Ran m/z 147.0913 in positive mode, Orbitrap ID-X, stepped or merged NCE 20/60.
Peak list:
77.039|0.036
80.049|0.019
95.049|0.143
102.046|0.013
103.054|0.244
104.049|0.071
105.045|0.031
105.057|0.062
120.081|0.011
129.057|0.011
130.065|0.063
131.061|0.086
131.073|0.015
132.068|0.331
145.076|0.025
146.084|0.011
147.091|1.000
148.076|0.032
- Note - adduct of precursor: [M+H]+
- Neutral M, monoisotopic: 146.0844
- State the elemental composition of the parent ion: C9H11N2+
- Fragment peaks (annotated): 132.068 C8H8N2+, 131.061 C8H7N2+, 130.065 C9H8N+
- Ion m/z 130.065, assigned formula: C9H8N+
- Neutral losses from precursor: CH3 (a methyl radical) to 132.068; H3N (ammonia) to 130.065
- Diagnostic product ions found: 77.039 = phenyl
- What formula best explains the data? C9H10N2
- IHD? 6
- List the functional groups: aniline nitrogen, benzene ring, indole
- Translate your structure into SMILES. Cc1cc2cc(N)ccc2[nH]1
- Annotated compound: 5-Amino-2-methylindole
